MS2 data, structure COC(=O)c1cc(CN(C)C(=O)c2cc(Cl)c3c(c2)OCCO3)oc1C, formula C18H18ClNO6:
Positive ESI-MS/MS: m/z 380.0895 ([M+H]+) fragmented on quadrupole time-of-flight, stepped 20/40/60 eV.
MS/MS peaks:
65.039 / 2 [C5H5+]
79.018 / 2 [C5H3O+]
93.034 / 10 [C6H5O+]
121.029 / 93 [C7H5O2+]
136.053 / 2
140.974 / 7 [C6H2ClO2+]
153.055 / 100 [C8H9O3+]
169.006 / 5 [C8H6ClO2+]
171.015 / 5
183.021 / 8 [C9H8ClO2+]
197.001 / 71 [C9H6ClO3+]
228.043 / 20 [C10H11ClNO3+]
Collision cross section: 189.7
